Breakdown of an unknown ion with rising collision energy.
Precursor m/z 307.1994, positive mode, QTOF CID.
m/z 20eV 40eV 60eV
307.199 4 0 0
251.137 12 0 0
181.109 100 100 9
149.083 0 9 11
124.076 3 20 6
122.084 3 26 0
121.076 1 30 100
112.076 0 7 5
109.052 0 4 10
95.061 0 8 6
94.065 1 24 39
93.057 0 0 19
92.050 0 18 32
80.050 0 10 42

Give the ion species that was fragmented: [M+H]+. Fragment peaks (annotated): 251.137 C9H15N8O+, 181.109 C8H13N4O+, 149.083 C7H9N4+, 94.065 C6H8N+, 93.057 C6H7N+, 92.050 C6H6N+, 80.050 C5H6N+. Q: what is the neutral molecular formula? C13H22N8O. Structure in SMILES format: COC1CN(Cc2nnnn2C(C)(C)C)CC1c1c[nH]nn1. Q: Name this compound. 1-tert-butyl-5-{[(3S,4S)-3-methoxy-4-(1H-1,2,3-triazol-4-yl)pyrrolidin-1-yl]methyl}-1H-1,2,3,4-tetrazole.
